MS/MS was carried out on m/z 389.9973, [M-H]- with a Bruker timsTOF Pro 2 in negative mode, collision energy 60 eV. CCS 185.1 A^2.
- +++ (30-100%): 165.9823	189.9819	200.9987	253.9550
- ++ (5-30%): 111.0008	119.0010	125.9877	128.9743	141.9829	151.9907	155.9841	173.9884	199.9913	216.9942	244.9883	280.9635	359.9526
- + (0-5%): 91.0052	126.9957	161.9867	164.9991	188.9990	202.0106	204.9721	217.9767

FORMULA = C15H15Cl2NO5S
SMILES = COc1cc(S(=O)(=O)Nc2cc(OC)c(Cl)cc2OC)ccc1Cl
